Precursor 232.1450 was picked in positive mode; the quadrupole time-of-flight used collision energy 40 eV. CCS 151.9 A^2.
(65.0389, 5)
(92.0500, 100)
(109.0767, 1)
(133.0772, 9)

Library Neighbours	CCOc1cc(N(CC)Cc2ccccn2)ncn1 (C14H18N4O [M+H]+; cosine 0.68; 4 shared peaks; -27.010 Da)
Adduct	[M+H-H2O]+
Candidate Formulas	C13H19N3O2 (+2.3 ppm), C10H20FN3O3 (-2.3 ppm), C11H24NO3P (-4.4 ppm), C12H24ClNO2 (-5.1 ppm), C8H20ClN7 (+5.7 ppm)
Formula	C13H19N3O2
Smiles	c1ccc(C)nc1NC(=O)C(NC(C)=O)C(C)C
Name	2-acetamido-3-methyl-N-(6-methylpyridin-2-yl)butanamide
